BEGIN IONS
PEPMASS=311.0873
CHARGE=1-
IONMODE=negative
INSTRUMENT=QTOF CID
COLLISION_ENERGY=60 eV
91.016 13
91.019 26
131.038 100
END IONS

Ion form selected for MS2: [M-H]-
Neutral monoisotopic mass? 312.0944
Candidate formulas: C14H17FN2O3S (+0.6 ppm), C9H18ClFN6OS (+3.3 ppm), C10H16F3N4O2P (-5.5 ppm), C14H20N2O2S2 (-6.5 ppm); 58 CHNOPSFCl formulas within 10 ppm
Predicted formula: C14H17FN2O3S
Determine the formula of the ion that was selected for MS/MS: C14H16FN2O3S-
Give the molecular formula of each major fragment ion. 131.038 C8H5NO-
Determine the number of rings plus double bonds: 7
What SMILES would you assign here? CC(=O)Nc1cc(S(=O)(=O)N2CCCC3CC32)ccc1F
